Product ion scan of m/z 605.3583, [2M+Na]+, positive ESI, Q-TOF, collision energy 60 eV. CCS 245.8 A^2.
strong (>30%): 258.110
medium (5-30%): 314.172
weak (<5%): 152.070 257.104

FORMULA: C17H25NO3
FRAGMENTS: 314.172 C17H25NNaO3+, 258.110 C13H17NNaO3+, 152.070 C8H10NO2+
RDBE: 6
SMILES: CC(C)(C)Oc1ccccc1CNC(=O)C1CCCOC1
